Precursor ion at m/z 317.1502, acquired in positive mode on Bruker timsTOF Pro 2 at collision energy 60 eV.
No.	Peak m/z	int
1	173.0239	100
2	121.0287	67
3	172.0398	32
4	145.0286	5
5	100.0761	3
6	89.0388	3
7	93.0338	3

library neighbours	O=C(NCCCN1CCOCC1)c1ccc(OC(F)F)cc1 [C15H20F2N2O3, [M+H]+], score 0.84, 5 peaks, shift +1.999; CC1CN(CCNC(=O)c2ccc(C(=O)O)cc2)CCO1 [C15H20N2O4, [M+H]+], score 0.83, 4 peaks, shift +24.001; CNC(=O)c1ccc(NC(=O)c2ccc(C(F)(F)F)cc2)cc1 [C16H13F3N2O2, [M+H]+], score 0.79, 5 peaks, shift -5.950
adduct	[M+H]+
formula	C17H20N2O4
diagnostic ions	100.0761 = methylene-morpholinium
rdbe	9
smiles	c1cccc2occ(C(=O)NCCCN3CCOCC3)c(=O)c12
